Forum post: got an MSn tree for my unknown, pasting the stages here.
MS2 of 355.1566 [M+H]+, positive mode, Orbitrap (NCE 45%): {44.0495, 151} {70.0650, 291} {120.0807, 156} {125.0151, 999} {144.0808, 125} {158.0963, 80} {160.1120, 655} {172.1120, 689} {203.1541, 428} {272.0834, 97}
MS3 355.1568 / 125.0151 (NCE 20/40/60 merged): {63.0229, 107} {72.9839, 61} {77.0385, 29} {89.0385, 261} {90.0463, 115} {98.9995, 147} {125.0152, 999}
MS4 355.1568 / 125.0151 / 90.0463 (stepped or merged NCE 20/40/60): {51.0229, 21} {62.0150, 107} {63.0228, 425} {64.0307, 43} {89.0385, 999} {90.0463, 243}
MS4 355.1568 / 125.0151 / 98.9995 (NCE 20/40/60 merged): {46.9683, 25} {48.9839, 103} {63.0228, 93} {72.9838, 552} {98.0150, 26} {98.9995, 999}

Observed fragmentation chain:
C21H24ClN2O+, minus C14H18N2O gives C7H6Cl+, minus Cl gives C7H6+
C21H24ClN2O+, minus C14H18N2O gives C7H6Cl+, minus C2H2 gives C5H4Cl+
FORMULA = C21H23ClN2O
SMILES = Cc1ccc2c(c1)C1CN(C)CCC1N2C(=O)Cc1ccc(Cl)cc1
